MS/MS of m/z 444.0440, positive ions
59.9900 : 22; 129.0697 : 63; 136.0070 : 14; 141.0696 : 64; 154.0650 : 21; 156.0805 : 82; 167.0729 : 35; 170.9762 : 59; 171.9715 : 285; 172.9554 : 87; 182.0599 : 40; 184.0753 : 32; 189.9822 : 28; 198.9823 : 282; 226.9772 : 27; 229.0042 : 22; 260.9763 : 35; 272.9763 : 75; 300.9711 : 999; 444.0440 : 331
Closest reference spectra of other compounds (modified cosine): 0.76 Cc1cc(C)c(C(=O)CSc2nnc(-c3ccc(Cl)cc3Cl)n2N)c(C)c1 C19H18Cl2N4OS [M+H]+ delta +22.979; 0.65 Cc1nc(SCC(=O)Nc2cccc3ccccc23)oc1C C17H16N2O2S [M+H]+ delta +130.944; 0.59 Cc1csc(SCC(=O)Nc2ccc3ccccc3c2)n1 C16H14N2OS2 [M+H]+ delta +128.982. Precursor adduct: [M+H]+. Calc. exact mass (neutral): 443.0374. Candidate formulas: C10H21Cl2FN5O5PS (+1.2 ppm), C15H6FN9O7 (-1.6 ppm), C20H15Cl2N5OS (-1.6 ppm), C15H11F6N3O4S (-1.6 ppm), C12H16Cl2FN7O4S (+4.9 ppm); 166 CHNOPSFCl formulas within 5 ppm. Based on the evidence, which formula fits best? C20H15Cl2N5OS. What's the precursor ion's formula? C20H16Cl2N5OS+. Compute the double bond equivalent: 15. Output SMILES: Nn1c(SCC(=O)Nc2ccc3ccccc3c2)nnc1-c1ccc(Cl)c(Cl)c1. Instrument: Orbitrap ID-X. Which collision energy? NCE 20/30/60 merged.
